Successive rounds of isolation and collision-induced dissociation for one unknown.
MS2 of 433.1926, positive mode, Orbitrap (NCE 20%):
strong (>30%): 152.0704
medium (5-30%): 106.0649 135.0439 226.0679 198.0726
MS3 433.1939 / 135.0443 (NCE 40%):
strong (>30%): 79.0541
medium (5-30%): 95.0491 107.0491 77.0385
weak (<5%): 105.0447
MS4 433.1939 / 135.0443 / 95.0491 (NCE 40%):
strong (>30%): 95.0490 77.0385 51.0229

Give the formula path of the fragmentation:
C23H27F2N2O4+, minus C15H20F2N2O2 gives C8H7O2+, minus C2O gives C6H7O+
Adduct: [M+H]+
Formula: C23H26F2N2O4
Class: Carboxylic acids and derivatives / Amino acids, peptides, and analogues
Smiles: CC(NC(=O)Cc1cc(F)cc(F)c1)C(=O)NC(C(=O)OC(C)(C)C)c1ccccc1
Name: dapt
